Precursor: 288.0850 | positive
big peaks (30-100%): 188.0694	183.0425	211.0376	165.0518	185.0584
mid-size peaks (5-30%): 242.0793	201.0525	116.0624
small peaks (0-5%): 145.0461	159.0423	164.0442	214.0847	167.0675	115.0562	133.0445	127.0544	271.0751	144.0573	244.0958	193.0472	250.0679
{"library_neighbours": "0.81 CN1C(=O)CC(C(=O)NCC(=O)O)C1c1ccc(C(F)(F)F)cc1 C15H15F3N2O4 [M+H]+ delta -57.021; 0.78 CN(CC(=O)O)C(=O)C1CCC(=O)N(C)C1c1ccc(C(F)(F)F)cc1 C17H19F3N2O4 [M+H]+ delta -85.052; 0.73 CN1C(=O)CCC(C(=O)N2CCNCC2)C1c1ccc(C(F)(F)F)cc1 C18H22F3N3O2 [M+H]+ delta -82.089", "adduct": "[M+H]+", "candidate_formulas": "C13H12F3NO3 (+2.8 ppm), C10H13N3O7 (+8.3 ppm), C9H19Cl2N3O3 (-9.1 ppm); 41 CHNOPSFCl formulas within 10 ppm", "formula": "C13H12F3NO3", "fragments": "211.0376 C11H6F3O+, 188.0694 C11H10NO2+, 183.0425 C10H6F3+", "smiles": "CN1C(=O)CC(C(=O)O)C1c1ccc(C(F)(F)F)cc1", "instrument": "Bruker timsTOF Pro 2", "collision_energy": "40 eV"}
